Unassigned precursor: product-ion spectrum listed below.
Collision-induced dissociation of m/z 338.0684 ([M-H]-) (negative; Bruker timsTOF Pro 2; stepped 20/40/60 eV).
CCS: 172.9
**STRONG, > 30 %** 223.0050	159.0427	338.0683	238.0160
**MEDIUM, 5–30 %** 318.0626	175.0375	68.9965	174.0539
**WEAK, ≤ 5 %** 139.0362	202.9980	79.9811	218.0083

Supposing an [M-H]- ion, M works out to 338.0684 + 1.0073 = 339.0757 Da.
Formula: C13H16F3NO4S, +1.4 ppm, RDBE 5 (one of 86 candidates at 10 ppm).
Proposed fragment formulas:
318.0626 C13H14F2NO4S-, loss of hydrogen fluoride (FH)
238.0160 C8H7F3NO2S-, loss of C5H8O2
223.0050 C8H6F3O2S-, loss of C5H9NO2
159.0427 C8H6F3-, loss of C5H9NO4S
68.9965 CF3-, loss of C12H15NO4S
Candidate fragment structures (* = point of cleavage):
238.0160 *NS(=O)(=O)c1ccc(CC(F)(F)F)cc1
223.0050 *S(=O)(=O)c1ccc(CC(F)(F)F)cc1
159.0427 *c1ccc(CC(F)(F)F)cc1
68.9965 *C(F)(F)F
Correct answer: FC(F)(F)Cc1ccc(S(=O)(=O)NC(C(=O)O)C(C)C)cc1 with formula C13H16F3NO4S
